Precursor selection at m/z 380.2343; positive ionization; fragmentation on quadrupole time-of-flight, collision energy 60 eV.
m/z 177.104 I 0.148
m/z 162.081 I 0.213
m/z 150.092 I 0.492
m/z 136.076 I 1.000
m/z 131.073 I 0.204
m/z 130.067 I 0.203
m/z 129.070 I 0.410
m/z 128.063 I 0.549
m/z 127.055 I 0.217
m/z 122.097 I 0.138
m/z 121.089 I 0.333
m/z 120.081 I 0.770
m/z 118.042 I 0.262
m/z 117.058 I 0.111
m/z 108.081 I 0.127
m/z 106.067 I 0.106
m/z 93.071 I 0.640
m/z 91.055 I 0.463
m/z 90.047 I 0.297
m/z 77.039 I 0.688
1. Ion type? [M+H]+
2. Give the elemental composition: C23H29N3O2
3. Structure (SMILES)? c1(OC)c(C)cnc(CN(Cc2ccc(C(=O)NC3CC3)cc2)C2CC2)c1C
